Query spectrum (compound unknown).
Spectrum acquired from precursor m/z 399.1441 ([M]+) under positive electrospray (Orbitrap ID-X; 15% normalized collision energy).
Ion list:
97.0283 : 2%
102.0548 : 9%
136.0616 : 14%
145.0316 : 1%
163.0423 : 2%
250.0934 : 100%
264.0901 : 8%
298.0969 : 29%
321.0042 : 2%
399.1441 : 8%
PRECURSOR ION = C15H23N6O5S+
FRAGMENTS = 298.0969 C11H16N5O3S+; 264.0901 C10H18NO5S+; 250.0934 C10H12N5O3+; 136.0616 C5H6N5+; 102.0548 C4H8NO2+
DIAGNOSTIC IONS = 136.0616 = protonated adenine
FORMULA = C15H23N6O5S+
SMILES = C[S+](CCC(N)C(=O)O)CC1OC(n2cnc3c(N)ncnc32)C(O)C1O
NAME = S-adenosyl-L-methionine
REPORTED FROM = Homo sapiens, Arabidopsis thaliana
